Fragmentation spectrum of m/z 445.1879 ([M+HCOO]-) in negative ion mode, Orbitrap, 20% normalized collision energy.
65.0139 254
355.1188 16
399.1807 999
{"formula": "C24H24N4O2", "smiles": "c1ccccc1-c1cc(CO)cc(C2(C(C)C)C(C#N)=C(N)Oc3n[nH]c(C)c32)c1", "name": "SHIN1"}
